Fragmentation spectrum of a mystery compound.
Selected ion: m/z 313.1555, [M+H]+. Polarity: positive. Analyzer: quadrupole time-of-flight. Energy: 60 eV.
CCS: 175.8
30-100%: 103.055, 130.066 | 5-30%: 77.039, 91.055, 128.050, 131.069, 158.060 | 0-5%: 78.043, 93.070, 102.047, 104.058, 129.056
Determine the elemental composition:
C18H20N2O3
Which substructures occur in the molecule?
carboxylic acid; amide; benzene ring; indole; piperidine
Predicted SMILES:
c1cc2c(C(=O)N3CCC4(CC3)CC4C(=O)O)cccc2n1C
What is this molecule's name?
6-(1-methyl-1H-indole-4-carbonyl)-6-azaspiro[2.5]octane-1-carboxylic acid
